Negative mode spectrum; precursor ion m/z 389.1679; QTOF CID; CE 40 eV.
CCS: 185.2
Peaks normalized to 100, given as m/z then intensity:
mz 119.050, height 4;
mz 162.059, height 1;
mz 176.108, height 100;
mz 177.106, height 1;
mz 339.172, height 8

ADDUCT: [M-H]-
FORMULA: C21H24F2N2O3
SMILES: CC(NC(=O)N1CCC(c2ccc(O)cc2)CC1)c1cccc(OC(F)F)c1
